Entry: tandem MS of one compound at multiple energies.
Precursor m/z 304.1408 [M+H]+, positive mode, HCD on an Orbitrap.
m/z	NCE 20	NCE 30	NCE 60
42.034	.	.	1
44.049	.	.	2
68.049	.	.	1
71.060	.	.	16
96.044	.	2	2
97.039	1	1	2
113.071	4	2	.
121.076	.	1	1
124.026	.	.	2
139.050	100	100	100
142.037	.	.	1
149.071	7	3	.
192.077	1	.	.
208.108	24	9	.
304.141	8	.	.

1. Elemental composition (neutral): C14H17N5O3
2. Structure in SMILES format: COc1nn(C)cc1C(=O)N1CCC(Oc2cccnn2)C1
